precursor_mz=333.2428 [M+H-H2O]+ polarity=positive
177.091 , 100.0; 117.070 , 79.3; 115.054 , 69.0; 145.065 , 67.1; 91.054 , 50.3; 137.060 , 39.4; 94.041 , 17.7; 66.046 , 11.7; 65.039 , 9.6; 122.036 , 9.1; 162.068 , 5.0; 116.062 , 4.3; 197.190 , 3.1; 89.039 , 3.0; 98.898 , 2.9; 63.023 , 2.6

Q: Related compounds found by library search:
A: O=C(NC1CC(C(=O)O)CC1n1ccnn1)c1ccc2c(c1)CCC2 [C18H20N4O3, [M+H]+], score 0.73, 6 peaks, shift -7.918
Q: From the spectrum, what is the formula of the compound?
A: C21H34O4
Q: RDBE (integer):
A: 5
Q: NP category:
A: Polyketides / Aromatic polyketides / Catechols with side chains
Q: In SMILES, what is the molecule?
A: CCCCCCCCCC(O)CC(=O)CCc1ccc(O)c(OC)c1
Q: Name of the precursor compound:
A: 10-Gingerol
Q: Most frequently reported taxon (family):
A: Zingiberaceae
Q: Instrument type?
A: Orbitrap ID-X, MSn scans merged into one pseudo-MS2
Q: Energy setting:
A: merged NCE 15/20/40/60
